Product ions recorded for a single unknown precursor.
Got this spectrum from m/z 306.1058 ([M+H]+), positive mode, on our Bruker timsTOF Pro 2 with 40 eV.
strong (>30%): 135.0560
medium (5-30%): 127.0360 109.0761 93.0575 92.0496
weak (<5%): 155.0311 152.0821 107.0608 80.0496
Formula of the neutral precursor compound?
C15H13F2N3O2
Can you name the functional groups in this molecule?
urea, benzene ring, pyridine, aryl fluoride
Which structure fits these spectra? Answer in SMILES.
c1ccncc1CNC(=O)NC1COc2cc(F)cc(F)c21
Any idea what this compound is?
3-(4,6-difluoro-2,3-dihydro-1-benzofuran-3-yl)-1-[(pyridin-3-yl)methyl]urea
